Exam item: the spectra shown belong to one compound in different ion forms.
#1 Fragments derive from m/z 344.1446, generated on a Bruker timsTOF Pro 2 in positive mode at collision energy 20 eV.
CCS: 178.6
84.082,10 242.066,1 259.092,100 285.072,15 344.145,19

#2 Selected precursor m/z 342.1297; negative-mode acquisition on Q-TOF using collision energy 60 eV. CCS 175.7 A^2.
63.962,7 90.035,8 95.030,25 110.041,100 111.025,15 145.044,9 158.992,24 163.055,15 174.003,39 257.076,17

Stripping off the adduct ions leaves 343.1373 from 344.1446 as [M+H]+, 343.1370 from 342.1297 as [M-H]-.
formula	C15H22FN3O3S
fragments	from the [M+H]+ precursor, 285.072 C12H14FN2O3S+; 259.092 C11H16FN2O2S+; 84.082 C5H10N+
smiles	CC(C)NC(=O)N1CCCC(NS(=O)(=O)c2cccc(F)c2)C1
name	3-(3-fluorobenzenesulfonamido)-N-(propan-2-yl)piperidine-1-carboxamide
